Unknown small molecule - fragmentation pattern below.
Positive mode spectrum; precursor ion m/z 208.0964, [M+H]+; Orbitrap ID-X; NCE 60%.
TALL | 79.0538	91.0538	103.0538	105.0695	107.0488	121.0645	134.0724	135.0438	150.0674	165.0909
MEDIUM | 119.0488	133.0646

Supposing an [M+H]+ ion, M works out to 208.0964 - 1.0073 = 207.0891 Da.
Neutral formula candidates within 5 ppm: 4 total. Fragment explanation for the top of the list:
C9H15F2NS -1.0 ppm, 11%
C11H13NO3 -2.0 ppm, 100%
C6H14ClN5O +2.1 ppm, 41%
C5H14N5O2P +3.0 ppm, 53%
Best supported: C11H13NO3, mass error -2.0 ppm, RDBE 6.
Sub-formulas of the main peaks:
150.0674 C9H10O2+, loss of C2H4NO
135.0438 C8H7O2+, loss of C3H7NO; methylenedioxybenzyl or methoxybenzoyl
134.0724 C9H10O+, loss of C2H4NO2
105.0695 C8H9+, loss of C3H5NO3
79.0538 C6H7+, loss of C5H7NO3
Possible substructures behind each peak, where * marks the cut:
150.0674 *Cc1cc(OC)c(OC)cc1*
135.0438 *c1cc(OC)c(OC)cc1*
NPClassifier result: Alkaloids; Pseudoalkaloids; Isoindole alkaloids
Identified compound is Corydaldine; C11H13NO3; COc1cc2c(cc1OC)C(=O)NCC2
